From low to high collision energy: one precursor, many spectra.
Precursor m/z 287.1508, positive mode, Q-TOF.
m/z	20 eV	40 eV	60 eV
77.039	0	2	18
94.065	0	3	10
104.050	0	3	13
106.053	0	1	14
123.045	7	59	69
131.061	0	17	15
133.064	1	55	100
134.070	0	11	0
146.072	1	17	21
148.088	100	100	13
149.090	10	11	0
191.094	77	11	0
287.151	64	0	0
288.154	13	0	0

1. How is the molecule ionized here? [M+H]+
2. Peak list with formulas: 191.094 C9H11N4O+, 148.088 C8H10N3+, 146.072 C8H8N3+, 131.061 C8H7N2+, 123.045 C7H7O2+, 106.053 C6H6N2+, 104.050 C7H6N+, 77.039 C6H5+
3. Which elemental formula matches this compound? C15H18N4O2
4. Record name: 6-[1-(3,5-dimethylfuran-2-carbonyl)pyrrolidin-2-yl]pyridazin-3-amine
5. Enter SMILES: Cc1cc(C)c(C(=O)N2CCCC2c2ccc(N)nn2)o1
